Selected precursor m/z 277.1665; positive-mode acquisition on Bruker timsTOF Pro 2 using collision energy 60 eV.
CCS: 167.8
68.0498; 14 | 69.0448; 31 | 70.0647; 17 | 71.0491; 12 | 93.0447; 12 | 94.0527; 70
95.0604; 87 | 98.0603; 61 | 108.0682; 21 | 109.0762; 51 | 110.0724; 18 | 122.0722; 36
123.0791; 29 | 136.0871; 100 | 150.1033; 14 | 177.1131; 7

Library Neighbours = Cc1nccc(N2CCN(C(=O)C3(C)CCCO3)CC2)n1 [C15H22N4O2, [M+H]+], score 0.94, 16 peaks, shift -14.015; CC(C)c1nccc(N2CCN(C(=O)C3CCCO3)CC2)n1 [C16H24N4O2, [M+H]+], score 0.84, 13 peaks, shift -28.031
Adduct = [M+H]+
Formula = C14H20N4O2
Rdbe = 7
Groups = amide, piperazine, pyrimidine
Smiles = Cc1nccc(N2CCN(C(=O)C3CCCO3)CC2)n1
Name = 2-methyl-4-{4-[(2S)-oxolane-2-carbonyl]piperazin-1-yl}pyrimidine
